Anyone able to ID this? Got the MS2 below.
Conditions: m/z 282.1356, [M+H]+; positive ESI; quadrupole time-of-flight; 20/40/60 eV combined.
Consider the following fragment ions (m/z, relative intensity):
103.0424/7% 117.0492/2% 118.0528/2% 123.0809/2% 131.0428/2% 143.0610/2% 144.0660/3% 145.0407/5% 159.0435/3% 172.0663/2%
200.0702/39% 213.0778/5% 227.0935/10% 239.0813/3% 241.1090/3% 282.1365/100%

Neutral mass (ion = [M+H]+): 282.1356 - 1.0073 = 281.1283 Da.
There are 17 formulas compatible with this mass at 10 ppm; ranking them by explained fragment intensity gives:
C15H15N5O +2.4 ppm, 90%
C15H23NS2 +4.0 ppm, 76%
C11H20FNO6 +3.1 ppm, 71%
C12H24FNOS2 0.0 ppm, 48%
C15H15N5O is favoured by the fragmentation data (+2.4 ppm; RDBE 11).
Main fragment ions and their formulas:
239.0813 C12H9N5O+, loss of C3H7
227.0935 C12H11N4O+, loss of C3H5N
213.0778 C11H9N4O+, loss of C4H7N
200.0702 C10H8N4O+, loss of C5H8N
Substructure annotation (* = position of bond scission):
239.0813 *Cc1nc2c3ccccc3n(CC#N)c(=O)n2n1
213.0778 *Cc1nc2c3ccccc3n(C*)c(=O)n2n1
Output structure CC(C)Cc1nc2c3ccccc3n(CC#N)c(=O)n2n1, formula C15H15N5O.
